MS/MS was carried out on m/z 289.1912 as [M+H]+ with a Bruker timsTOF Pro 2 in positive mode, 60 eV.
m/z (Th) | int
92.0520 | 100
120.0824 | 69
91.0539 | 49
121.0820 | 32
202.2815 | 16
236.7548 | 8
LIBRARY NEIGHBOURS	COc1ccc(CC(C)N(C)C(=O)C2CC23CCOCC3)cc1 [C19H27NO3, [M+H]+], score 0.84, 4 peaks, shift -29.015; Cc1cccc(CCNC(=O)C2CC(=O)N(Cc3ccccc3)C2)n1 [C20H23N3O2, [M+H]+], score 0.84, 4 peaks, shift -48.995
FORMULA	C17H24N2O2
SMILES	CCCC1(CO)CCN(C(=O)c2cccnc2C2CC2)C1
